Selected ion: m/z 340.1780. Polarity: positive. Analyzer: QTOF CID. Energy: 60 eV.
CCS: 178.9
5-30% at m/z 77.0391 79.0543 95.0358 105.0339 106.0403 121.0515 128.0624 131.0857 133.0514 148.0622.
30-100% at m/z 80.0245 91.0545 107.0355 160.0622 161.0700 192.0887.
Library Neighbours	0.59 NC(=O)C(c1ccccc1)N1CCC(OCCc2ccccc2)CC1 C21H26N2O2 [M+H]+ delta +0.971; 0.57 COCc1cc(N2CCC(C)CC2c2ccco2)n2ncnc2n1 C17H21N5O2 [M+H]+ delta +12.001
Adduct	[M+H]+
Formula	C18H21N5O2
Precursor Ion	C18H22N5O2+
Fragments	192.0887 C8H10N5O+, 160.0622 C7H6N5+, 148.0622 C6H6N5+, 133.0514 C6H5N4+, 91.0545 C7H7+
Smiles	COCc1cc(NCC2CCOC2c2ccccc2)n2ncnc2n1
